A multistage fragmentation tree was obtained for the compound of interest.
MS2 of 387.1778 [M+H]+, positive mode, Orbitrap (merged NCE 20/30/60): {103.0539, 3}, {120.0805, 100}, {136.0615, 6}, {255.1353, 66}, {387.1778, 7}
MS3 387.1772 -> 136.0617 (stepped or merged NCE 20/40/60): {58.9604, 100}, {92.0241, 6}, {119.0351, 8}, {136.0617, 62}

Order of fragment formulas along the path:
C18H23N6O4+ -(C13H17NO4)-> C5H6N5+
Formula	C18H22N6O4
Class	Nucleosides, nucleotides, and analogues / Purine nucleosides
Name	APNEA
Smiles	Nc1ccc(CCNc2ncnc3c2ncn3C2OC(CO)C(O)C2O)cc1
